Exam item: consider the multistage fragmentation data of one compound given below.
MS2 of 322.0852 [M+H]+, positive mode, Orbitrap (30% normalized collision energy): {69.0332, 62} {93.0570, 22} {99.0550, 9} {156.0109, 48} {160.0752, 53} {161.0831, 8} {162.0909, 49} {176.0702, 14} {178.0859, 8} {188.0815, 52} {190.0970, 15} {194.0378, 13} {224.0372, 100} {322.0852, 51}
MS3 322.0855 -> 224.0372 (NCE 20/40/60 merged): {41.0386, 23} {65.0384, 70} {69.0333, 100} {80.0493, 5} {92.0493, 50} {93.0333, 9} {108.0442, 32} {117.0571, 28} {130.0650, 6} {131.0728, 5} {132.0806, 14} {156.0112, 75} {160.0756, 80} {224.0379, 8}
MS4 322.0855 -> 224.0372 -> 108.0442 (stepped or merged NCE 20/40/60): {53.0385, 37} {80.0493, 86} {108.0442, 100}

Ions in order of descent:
C14H16N3O4S+ -(C4H6N2O)-> C10H10NO3S+
- Formula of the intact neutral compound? C14H15N3O4S
- Connectivity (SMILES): O=S(=O)(Nc1cc(C)on1)c1ccc(NC(=O)C2CC2)cc1
